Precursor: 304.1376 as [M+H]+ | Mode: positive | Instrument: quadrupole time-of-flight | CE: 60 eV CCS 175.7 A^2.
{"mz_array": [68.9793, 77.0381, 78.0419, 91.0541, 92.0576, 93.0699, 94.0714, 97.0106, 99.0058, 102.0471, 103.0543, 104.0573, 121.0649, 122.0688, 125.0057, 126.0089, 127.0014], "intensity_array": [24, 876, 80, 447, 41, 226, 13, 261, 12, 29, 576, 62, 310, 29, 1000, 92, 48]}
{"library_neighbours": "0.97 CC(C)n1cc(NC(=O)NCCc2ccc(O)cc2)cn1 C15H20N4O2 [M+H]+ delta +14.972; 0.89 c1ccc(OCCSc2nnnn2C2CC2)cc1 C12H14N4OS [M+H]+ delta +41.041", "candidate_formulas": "C11H20F3NO5 (+3.2 ppm), C17H21NO2S (+3.4 ppm), C14H19F2NO4 (+7.0 ppm), C10H22FNO8 (-8.6 ppm), C13H25Cl2F2N (-9.5 ppm); 32 CHNOPSFCl formulas within 10 ppm", "formula": "C17H21NO2S", "fragments": "125.0057 C6H5OS+; 103.0543 C8H7+; 77.0381 C6H5+", "smiles": "Cc1ccc(C(=O)NCCc2ccc(OC(C)C)cc2)s1"}
